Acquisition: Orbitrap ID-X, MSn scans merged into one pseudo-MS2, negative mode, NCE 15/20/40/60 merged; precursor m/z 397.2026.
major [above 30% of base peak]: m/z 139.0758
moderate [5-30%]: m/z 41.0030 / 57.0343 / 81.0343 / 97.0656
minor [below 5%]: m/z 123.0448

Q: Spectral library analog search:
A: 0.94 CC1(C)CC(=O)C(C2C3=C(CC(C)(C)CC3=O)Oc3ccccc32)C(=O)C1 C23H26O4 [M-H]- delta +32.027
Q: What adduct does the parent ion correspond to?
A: [M-H]-
Q: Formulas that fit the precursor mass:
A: C16H32ClFN4O4 (+0.7 ppm), C15H24F2N10O (-1.0 ppm), C24H30O5 (+1.4 ppm), C19H31ClF4N2 (-3.3 ppm), C19H39ClO2S2 (+4.7 ppm); 37 CHNOPSFCl formulas within 5 ppm
Q: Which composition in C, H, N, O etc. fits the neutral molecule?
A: C24H30O5
Q: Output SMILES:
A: COc1ccccc1C1C2=C(CC(C)(C)CC2=O)OC2(O)CC(C)(C)CC(=O)C12
